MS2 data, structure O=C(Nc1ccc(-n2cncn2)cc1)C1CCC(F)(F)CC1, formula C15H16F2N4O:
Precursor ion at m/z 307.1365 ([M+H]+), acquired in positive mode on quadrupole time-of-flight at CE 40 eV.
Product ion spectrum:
| m/z | rel. int. | ion |
|---|---|---|
| 99.0610 | 17 | C6H8F+ |
| 134.0717 | 32 |  |
| 160.0749 | 11 | C10H10NO+ |
| 161.0823 | 22 | C8H9N4+ |
| 162.0666 | 23 |  |
| 215.0932 | 85 | C11H11N4O+ |
| 287.1309 | 100 | C15H16FN4O+ |
| 307.1373 | 84 | C15H17F2N4O+ |
Ion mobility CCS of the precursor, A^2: 184.7
